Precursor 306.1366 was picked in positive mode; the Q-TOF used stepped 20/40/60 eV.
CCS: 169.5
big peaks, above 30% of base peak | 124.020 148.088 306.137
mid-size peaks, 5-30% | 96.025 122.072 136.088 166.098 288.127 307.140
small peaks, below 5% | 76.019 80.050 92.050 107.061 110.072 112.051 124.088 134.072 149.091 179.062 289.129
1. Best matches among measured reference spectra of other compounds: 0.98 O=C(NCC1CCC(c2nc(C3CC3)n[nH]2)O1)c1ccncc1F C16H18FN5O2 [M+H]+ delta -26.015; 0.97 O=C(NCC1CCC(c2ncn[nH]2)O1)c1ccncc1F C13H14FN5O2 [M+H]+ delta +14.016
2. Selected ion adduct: [M+H]+
3. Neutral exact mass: 305.1288
4. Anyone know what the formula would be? C14H16FN5O2
5. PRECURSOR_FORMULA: C14H17FN5O2+
6. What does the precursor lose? H2O (water) to 288.127
7. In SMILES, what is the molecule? Cc1n[nH]c(C2CCC(CNC(=O)c3ccncc3F)O2)n1
8. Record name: 3-fluoro-N-{[(2R,5S)-5-(3-methyl-1H-1,2,4-triazol-5-yl)oxolan-2-yl]methyl}pyridine-4-carboxamide
